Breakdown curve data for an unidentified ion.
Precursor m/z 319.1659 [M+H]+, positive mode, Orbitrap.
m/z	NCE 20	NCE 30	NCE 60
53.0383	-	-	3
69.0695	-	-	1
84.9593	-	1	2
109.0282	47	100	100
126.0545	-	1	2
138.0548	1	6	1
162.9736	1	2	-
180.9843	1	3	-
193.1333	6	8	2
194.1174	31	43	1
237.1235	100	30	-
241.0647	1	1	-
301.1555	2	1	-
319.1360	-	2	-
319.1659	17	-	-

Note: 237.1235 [C12H17N2O3+] is the top peak at low CE, replaced by 109.0282 [C6H5O2+] once the energy is high.
- Give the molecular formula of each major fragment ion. 237.1235 C12H17N2O3+, 194.1174 C11H16NO2+, 109.0282 C6H5O2+
- Formula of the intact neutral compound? C17H22N2O4
- Molecular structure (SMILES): Cc1ccc(C(=O)NCC(C)(C)CNC(=O)c2ccc(C)o2)o1
